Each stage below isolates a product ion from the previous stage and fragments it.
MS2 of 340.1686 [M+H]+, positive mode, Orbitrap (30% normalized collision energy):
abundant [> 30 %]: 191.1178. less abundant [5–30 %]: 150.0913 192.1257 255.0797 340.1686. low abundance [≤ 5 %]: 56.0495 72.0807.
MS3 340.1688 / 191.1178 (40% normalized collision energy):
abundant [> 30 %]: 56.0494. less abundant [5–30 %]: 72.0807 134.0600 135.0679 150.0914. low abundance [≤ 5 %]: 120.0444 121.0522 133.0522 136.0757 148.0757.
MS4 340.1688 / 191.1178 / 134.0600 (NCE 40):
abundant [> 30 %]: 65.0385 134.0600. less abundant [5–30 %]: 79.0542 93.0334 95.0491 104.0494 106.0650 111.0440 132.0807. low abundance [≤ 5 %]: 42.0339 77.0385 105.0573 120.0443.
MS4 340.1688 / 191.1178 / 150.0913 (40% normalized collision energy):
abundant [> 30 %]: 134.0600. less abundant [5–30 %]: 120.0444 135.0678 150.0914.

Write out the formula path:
C16H26N3O3S+, minus C5H11NO2S gives C11H15N2O+, minus C3H7N gives C8H8NO+
C16H26N3O3S+, minus C5H11NO2S gives C11H15N2O+, minus C2H3N gives C9H12NO+
- From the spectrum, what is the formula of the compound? C16H25N3O3S
- Structure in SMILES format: COc1ccccc1N1CCN(S(=O)(=O)N2CCC(C)C2)CC1
